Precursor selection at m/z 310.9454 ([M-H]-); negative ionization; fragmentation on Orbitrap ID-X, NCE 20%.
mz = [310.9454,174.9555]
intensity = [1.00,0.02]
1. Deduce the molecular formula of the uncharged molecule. C12H6Cl2N2O2S
